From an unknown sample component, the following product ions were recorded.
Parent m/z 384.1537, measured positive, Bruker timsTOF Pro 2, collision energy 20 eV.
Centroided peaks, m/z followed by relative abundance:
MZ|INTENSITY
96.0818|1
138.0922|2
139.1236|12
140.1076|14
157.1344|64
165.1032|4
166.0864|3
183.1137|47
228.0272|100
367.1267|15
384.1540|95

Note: [M+H]+ assumed; M = 384.1537 - 1.0073 = 383.1464 Da.
Of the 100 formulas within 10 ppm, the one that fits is C18H20F3N3O3 (+2.0 ppm, RDBE 9).
Subformula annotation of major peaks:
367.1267 C18H18F3N2O3+, loss of ammonia (H3N)
228.0272 C10H5F3NO2+, loss of C8H16N2O
157.1344 C8H17N2O+, loss of C10H4F3NO2
140.1076 C8H14NO+, loss of C10H7F3N2O2
139.1236 C8H15N2+, loss of C10H6F3NO3
Assign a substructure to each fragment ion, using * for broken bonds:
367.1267 *C(=O)CCC1CCCN(C(=O)c2cc3ccc(OC(F)(F)F)cc3[nH]2)C1
228.0272 *C(=O)c1cc2ccc(OC(F)(F)F)cc2[nH]1
157.1344 *N1CCCC(CCC(N)=O)C1
Annotated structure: 3-{1-[6-(trifluoromethoxy)-1H-indole-2-carbonyl]piperidin-3-yl}propanamide (C18H20F3N3O3), NC(=O)CCC1CCCN(C(=O)c2cc3ccc(OC(F)(F)F)cc3[nH]2)C1
